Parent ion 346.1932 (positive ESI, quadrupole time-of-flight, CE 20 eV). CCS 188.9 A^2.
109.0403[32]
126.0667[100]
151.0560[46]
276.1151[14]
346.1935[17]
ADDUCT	[M+H]+
CANDIDATE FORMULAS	C19H24FN3O2 (+1.9 ppm), C11H28FN5O4S (+3.8 ppm), C11H29ClFN7S (-5.4 ppm), C9H28FN9S2 (-9.8 ppm); 41 CHNOPSFCl formulas within 10 ppm
FORMULA	C19H24FN3O2
SMILES	CCC(CC)n1nc(C)cc1C(=O)NC1CCOc2c(F)cccc21
